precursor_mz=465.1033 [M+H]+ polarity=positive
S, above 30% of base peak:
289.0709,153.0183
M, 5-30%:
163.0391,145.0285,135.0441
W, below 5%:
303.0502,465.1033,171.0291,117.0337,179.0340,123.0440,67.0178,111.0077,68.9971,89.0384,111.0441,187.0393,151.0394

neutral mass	464.0955
formula	C21H20O12
class	Flavonoid glycosides
groups	carboxylic acid; ketone; phenol; alcohol; glycoside; benzene ring
name	Eriodictyol 7-O-glucuronide
smiles	O=C1CC(c2ccc(O)c(O)c2)Oc2cc(OC3OC(C(=O)O)C(O)C(O)C3O)cc(O)c21
reported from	Chrysanthemum x morifolium, Chrysanthemum indicum
instrument	Orbitrap ID-X
collision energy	merged NCE 15/20/60
